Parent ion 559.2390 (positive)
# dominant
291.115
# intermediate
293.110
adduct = [2M+Na]+
formula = C13H20N2O2S
precursor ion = C26H40N4NaO4S2+
instrument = Bruker timsTOF Pro 2
collision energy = 60 eV
ccs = 240.4
